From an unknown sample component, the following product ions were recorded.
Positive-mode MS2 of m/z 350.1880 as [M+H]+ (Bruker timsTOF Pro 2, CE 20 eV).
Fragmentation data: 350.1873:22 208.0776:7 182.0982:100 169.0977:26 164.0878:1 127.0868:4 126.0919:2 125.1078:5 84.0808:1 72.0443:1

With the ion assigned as [M+H]+, the free molecule has mass 350.1880 - 1.0073 = 349.1807.
formula_candidates=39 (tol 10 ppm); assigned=C18H24FN3O3; error=+1.6 ppm; rdbe=8
Breaking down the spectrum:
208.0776 C11H11FNO2+, loss of C7H14N2O
182.0982 C10H13FNO+, loss of C8H12N2O2
127.0868 C6H11N2O+, loss of C12H14FNO2
125.1078 C7H13N2+, loss of C11H12FNO3
The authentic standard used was N-(1-acetylpiperidin-4-yl)-2-(2-fluorophenyl)morpholine-4-carboxamide, C18H24FN3O3, SMILES O=C(C)N1CCC(NC(=O)N2CCOC(c3ccccc3F)C2)CC1.
